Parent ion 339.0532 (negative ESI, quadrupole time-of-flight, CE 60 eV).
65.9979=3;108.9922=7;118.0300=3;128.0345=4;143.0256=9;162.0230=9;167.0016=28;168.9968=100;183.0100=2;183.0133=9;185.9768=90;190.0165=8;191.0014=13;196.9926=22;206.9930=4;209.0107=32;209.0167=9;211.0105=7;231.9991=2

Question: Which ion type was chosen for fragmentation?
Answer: [M-H]-
Question: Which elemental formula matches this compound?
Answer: C13H13ClF4N2O2
Question: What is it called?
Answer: N-[4-chloro-3-fluoro-2-(morpholin-4-yl)phenyl]-3,3,3-trifluoropropanamide
Question: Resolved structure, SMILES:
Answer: O=C(CC(F)(F)F)Nc1ccc(Cl)c(F)c1N1CCOCC1
